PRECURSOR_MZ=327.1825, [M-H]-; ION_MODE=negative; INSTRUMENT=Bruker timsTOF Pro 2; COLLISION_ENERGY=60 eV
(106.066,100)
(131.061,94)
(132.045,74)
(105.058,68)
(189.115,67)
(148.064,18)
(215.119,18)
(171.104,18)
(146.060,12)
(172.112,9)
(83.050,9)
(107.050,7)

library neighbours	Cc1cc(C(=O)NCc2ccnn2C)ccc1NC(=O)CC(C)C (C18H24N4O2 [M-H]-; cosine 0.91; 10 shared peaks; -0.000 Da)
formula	C18H24N4O2
smiles	Cc1cc(C(=O)NCc2cncn2C)ccc1NC(=O)CC(C)C
